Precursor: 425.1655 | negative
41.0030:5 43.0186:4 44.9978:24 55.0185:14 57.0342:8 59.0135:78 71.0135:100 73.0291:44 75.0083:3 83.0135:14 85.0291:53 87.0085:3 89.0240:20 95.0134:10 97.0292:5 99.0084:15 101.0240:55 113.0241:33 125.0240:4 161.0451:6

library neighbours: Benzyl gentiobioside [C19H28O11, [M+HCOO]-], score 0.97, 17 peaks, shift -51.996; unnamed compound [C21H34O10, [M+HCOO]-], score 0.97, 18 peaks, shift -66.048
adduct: [M+HCOO]-
candidate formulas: C15H29ClF4N2S (-0.8 ppm), C13H28N6O3S2 (+2.3 ppm), C16H28O10 (-2.5 ppm); 48 CHNOPSFCl formulas within 5 ppm
formula: C16H28O10
np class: Terpenoids / Monoterpenoids
smiles: C1(OC(C)(C)C=C)OC(COC2OCC(O)(CO)C2O)C(O)C(O)C1O
instrument: Orbitrap ID-X
collision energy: NCE 60
